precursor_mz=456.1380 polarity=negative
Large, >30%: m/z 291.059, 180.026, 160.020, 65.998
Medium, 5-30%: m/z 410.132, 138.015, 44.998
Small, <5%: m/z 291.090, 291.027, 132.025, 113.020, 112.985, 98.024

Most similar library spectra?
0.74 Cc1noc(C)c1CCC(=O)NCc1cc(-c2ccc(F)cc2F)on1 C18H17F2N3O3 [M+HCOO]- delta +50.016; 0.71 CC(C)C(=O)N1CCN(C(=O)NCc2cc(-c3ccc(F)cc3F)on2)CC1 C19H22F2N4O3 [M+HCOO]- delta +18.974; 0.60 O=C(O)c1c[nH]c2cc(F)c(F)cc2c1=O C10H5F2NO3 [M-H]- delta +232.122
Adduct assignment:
[M+HCOO]-
Neutral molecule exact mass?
411.1394
Candidate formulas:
C10H27Cl2N7O6 (-0.5 ppm), C22H19F2N3O3 (+0.8 ppm), C14H23F2N5O5S (+2.4 ppm); 79 CHNOPSFCl formulas within 5 ppm
Which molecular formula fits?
C22H19F2N3O3
Which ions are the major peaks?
291.059 C14H9F2N2O3-; 180.026 C9H4F2NO-; 65.998 C3NO-
What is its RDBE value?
14
Putative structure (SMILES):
Cc1ccc(N2CC(C(=O)NCc3cc(-c4ccc(F)cc4F)on3)CC2=O)cc1
Which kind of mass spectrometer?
Orbitrap ID-X
Collision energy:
stepped or merged NCE 15/20/60
